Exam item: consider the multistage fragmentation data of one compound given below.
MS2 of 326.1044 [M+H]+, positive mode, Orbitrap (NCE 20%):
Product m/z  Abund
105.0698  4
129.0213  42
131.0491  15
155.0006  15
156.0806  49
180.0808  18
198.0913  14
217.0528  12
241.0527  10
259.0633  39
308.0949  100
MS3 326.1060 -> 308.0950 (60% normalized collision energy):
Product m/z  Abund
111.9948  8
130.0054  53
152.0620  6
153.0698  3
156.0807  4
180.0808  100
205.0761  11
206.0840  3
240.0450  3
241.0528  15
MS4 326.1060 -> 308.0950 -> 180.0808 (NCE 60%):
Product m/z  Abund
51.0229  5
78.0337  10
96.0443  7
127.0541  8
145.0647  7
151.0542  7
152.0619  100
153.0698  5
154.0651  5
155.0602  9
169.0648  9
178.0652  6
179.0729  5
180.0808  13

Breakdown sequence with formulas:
C18H17ClN3O+ -(H2O)-> C18H15ClN3+ -(C5H5ClN2)-> C13H10N+
{"formula": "C18H16ClN3O", "name": "N-(5-chloropyridin-2-yl)-3-phenyl-3-(1H-pyrrol-1-yl)propanamide", "smiles": "O=C(CC(c1ccccc1)n1cccc1)Nc1ccc(Cl)cn1"}
